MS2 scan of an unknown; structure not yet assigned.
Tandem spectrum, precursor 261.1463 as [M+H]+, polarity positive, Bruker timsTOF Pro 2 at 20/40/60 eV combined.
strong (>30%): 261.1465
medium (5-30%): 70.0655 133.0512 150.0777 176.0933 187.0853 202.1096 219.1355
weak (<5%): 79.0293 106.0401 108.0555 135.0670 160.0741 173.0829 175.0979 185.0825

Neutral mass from [M+H]+: 261.1463 - 1.0073 = 260.1390 Da.
Entry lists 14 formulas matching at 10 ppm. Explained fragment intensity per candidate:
C12H16N6O +1.8 ppm, 100%
C10H21N4O2P -4.6 ppm, 74%
C11H21ClN4O -5.2 ppm, 64%
C11H20N2O5 +6.9 ppm, 86%
Formula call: C12H16N6O | +1.8 ppm | RDBE 8
Given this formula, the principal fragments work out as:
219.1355 C10H15N6+, loss of ketene (C2H2O)
202.1096 C10H12N5+, loss of C2H5NO
185.0825 C10H9N4+, loss of C2H8N2O
176.0933 C8H10N5+, loss of C4H7NO
150.0777 C6H8N5+, loss of C6H9NO
133.0512 C6H5N4+, loss of C6H12N2O
70.0655 C4H8N+, loss of C8H9N5O
Putative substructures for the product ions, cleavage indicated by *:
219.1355 *NC1CC(Nc2ncnc3c2ncn3C)C1
202.1096 *C1CC(Nc2ncnc3c2ncn3C)C1
150.0777 *Nc1ncnc2c1ncn2C
133.0512 *c1ncnc2c1ncn2C
Identity: N-[(1s,3s)-3-[(9-methyl-9H-purin-6-yl)amino]cyclobutyl]acetamide, C12H16N6O, structure CC(=O)NC1CC(Nc2ncnc3c2ncn3C)C1.
